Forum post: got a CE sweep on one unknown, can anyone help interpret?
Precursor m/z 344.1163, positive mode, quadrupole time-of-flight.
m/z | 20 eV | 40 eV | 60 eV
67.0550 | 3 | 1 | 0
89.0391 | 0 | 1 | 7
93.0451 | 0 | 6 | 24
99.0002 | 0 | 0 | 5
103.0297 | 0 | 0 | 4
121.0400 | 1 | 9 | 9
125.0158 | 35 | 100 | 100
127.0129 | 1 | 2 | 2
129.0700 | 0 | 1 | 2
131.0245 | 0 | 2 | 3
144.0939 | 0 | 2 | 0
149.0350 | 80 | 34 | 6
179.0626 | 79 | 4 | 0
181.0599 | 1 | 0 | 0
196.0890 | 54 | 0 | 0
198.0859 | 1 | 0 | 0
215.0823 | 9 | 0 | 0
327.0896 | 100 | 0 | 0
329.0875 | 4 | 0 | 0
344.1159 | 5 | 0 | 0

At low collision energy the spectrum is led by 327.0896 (C18H16ClN2O2+); at high energy, 125.0158 (C7H6Cl+) takes over.
{"adduct": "[M+H]+", "fragments": "327.0896 C18H16ClN2O2+; 196.0890 C11H15ClN+; 179.0626 C11H12Cl+; 149.0350 C7H5N2O2+; 125.0158 C7H6Cl+; 93.0451 C5H5N2+", "formula": "C18H18ClN3O2", "smiles": "c1cc(C2(CNC(=O)c3cccnc3C(N)=O)CCC2)ccc1Cl"}
